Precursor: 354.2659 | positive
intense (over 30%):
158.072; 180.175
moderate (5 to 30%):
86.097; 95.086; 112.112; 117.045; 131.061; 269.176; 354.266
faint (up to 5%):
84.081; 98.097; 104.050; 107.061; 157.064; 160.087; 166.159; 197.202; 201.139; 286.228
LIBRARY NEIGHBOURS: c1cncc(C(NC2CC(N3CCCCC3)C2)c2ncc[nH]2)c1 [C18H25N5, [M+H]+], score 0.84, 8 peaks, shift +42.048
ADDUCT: [M+H]+
NEUTRAL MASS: 353.2579
CANDIDATE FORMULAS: C21H31N5 (+1.9 ppm), C13H35N7O2S (+3.8 ppm), C20H35NO4 (+5.7 ppm), C15H36ClN5O2 (+8.1 ppm); 14 CHNOPSFCl formulas within 10 ppm
FORMULA: C21H31N5
FRAGMENTS: 269.176 C16H21N4+; 180.175 C12H22N+; 158.072 C9H8N3+
SMILES: c1cncc(C(NCC2(N3CCCCC3)CCCCC2)c2ncc[nH]2)c1
INSTRUMENT: Bruker timsTOF Pro 2
COLLISION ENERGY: stepped 20/40/60 eV
CCS: 186.8
